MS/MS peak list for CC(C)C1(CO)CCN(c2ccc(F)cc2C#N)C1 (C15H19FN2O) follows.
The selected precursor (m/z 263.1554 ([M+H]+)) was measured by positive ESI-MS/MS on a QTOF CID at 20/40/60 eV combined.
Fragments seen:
Major (>30%): 245.1456; 263.1560; 163.0672; 203.0987; 174.0713
Moderate (5-30%): 149.0518; 216.1190; 186.0703; 185.0641; 228.1188; 187.0689; 175.0690; 201.0833; 120.0249; 172.0562
